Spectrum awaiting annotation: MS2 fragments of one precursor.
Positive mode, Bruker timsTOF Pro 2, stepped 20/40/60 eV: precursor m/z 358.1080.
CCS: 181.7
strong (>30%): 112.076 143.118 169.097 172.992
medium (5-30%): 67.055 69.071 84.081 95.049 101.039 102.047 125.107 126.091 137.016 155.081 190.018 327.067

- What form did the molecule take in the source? [M+H]+
- Composition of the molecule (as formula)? C16H21Cl2N3O2
- SMILES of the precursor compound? CNC(=O)C1CCCC1NC(=O)NC(C)c1ccc(Cl)cc1Cl
- Identify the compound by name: 2-({[(1R)-1-(2,4-dichlorophenyl)ethyl]carbamoyl}amino)-N-methylcyclopentane-1-carboxamide
